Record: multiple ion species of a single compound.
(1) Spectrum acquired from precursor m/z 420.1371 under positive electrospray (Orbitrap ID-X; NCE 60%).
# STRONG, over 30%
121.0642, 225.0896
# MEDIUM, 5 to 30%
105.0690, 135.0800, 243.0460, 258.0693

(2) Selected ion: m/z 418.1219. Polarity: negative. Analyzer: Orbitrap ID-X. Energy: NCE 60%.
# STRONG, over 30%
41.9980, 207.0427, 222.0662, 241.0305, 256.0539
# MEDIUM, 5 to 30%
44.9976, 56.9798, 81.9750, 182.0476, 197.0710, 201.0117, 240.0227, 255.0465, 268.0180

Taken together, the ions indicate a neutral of 419.1298 from 420.1371 as [M+H]+, 419.1292 from 418.1219 as [M-H]-.
1. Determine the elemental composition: C23H21N3O3S
2. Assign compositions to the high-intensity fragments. from the [M-H]- precursor, 268.0180 C13H6N3O2S-, 256.0539 C13H10N3OS-, 222.0662 C13H8N3O-, 182.0476 C11H6N2O-, 41.9980 CNO-
3. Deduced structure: COc1cccc(CCC(=O)Nc2ccc3c(c2)Sc2ncccc2C(=O)N3C)c1
4. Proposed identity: 3-(3-methoxyphenyl)-N-(6-methyl-5-oxo-5,6-dihydropyrido[2,3-b][1,5]benzothiazepin-9-yl)propanamide
